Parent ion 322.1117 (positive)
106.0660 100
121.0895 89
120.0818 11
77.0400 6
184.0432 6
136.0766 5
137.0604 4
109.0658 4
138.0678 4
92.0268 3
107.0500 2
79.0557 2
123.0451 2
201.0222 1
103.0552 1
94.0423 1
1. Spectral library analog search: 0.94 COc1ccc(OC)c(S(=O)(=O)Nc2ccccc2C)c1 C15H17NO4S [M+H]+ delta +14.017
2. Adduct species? [M+H]+
3. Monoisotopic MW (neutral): 321.1035
4. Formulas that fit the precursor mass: C11H14F3N5O3 (-1.4 ppm), C16H19NO4S (+2.9 ppm), C10H21F2NO6S (-4.2 ppm); 52 CHNOPSFCl formulas within 10 ppm
5. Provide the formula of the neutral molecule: C16H19NO4S
6. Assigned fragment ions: 121.0895 C8H11N+; 120.0818 C8H10N+; 106.0660 C7H8N+
7. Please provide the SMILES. CCc1ccccc1NS(=O)(=O)c1cc(OC)ccc1OC
8. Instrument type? Bruker timsTOF Pro 2
9. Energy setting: 20/40/60 eV combined
10. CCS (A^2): 169.6
